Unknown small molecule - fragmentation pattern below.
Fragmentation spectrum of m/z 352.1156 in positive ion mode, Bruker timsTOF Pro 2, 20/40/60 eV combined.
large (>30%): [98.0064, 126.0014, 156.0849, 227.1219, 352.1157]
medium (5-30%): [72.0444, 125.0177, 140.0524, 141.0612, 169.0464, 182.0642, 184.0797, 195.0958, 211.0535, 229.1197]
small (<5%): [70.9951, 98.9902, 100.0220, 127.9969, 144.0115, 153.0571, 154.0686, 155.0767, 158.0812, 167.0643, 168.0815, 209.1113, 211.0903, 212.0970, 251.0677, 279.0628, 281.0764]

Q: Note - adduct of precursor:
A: [M+H]+
Q: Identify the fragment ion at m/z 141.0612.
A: C7H11NS+
Q: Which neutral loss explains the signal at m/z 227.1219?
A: C5H3NOS
Q: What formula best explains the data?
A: C16H21N3O2S2
Q: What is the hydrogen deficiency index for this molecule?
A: 8
Q: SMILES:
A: CC(C)(C)c1csc(C2CN(C(=O)Cc3cncs3)CCO2)n1
